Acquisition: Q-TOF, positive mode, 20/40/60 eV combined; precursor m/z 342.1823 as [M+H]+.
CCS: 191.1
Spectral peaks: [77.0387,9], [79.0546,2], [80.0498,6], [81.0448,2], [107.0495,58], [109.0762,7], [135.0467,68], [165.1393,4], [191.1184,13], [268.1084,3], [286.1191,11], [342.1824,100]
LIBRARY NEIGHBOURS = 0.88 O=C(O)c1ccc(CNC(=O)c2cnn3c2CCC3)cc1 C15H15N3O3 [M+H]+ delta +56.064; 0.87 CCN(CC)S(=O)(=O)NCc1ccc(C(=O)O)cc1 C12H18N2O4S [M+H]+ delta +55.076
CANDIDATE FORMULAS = C10H25FN7O3P (+2.8 ppm), C19H23N3O3 (+3.2 ppm), C13H25F2N3O5 (-3.5 ppm), C9H21F2N9O3 (+4.3 ppm), C15H29ClFNO4 (-5.5 ppm); 40 CHNOPSFCl formulas within 10 ppm
FORMULA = C19H23N3O3
FRAGMENTS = 286.1191 C15H16N3O3+; 191.1184 C11H15N2O+; 165.1393 C10H17N2+; 109.0762 C6H9N2+; 107.0495 C7H7O+; 77.0387 C6H5+
DIAGNOSTIC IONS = 77.0387 = phenyl
SMILES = CC(C)Cn1ncc(C(=O)NCc2ccc(C(=O)O)cc2)c1C1CC1
